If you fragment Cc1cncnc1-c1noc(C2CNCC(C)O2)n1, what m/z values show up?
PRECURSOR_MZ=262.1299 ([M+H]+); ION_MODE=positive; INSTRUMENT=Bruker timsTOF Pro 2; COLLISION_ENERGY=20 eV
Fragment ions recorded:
72.0818=52 <C4H10N+>
100.0765=627 <C5H10NO+>
135.0675=141 <C6H7N4+>
163.0624=93 <C7H7N4O+>
193.0730=64 <C8H9N4O2+>
262.1308=1000 <C12H16N5O2+>
Ion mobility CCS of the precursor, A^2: 162.8
